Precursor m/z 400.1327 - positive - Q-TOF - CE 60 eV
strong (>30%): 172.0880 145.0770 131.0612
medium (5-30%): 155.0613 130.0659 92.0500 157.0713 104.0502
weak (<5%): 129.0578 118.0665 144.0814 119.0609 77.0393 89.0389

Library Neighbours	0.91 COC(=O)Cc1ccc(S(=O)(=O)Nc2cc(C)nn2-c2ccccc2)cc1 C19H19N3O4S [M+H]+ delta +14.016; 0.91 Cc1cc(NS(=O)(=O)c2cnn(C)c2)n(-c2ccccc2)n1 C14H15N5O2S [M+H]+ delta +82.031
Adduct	[M+H]+
Candidate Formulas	C20H21N3O4S (+0.4 ppm), C21H17N7S (-3.0 ppm), C17H19F2N3O6 (+3.1 ppm), C9H24ClF2N7O4S (-3.2 ppm), C24H13N7 (+5.5 ppm); 146 CHNOPSFCl formulas within 10 ppm
Formula	C20H21N3O4S
Diagnostic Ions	77.0393 = phenyl
Smiles	CCOC(=O)Cc1cccc(S(=O)(=O)Nc2cc(C)nn2-c2ccccc2)c1
